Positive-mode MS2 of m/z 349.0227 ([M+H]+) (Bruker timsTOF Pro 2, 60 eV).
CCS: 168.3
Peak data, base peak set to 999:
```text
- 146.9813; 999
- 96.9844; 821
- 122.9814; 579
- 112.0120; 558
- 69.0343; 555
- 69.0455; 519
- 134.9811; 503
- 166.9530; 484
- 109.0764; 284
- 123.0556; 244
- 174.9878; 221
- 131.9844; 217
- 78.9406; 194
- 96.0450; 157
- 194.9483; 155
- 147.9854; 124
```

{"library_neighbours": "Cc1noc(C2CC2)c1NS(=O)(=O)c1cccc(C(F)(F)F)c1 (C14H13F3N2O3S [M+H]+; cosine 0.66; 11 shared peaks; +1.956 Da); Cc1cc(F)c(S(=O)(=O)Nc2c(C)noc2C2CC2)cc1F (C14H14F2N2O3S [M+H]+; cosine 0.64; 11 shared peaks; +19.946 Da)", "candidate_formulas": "C15H13N2O2PS2 (-0.5 ppm), C13H11ClF2N2O3S (+2.1 ppm), C11H10ClF5N2OS (+9.1 ppm); 148 CHNOPSFCl formulas within 10 ppm", "formula": "C13H11ClF2N2O3S", "smiles": "Cc1noc(C2CC2)c1NS(=O)(=O)c1c(Cl)ccc(F)c1F"}
